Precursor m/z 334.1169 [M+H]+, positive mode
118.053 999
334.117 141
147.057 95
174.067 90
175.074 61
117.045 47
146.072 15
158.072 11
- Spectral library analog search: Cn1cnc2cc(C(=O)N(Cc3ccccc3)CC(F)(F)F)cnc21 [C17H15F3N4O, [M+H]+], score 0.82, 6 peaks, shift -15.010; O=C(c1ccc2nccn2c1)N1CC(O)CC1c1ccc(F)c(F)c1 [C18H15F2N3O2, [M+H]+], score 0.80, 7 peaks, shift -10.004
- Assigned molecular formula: C17H14F3N3O
- Structural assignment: CN(C(=O)c1ccc2nccn2c1)C(c1ccccc1)C(F)(F)F
- Which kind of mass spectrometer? Bruker timsTOF Pro 2
- CE: 40 eV
- Collision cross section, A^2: 177.0
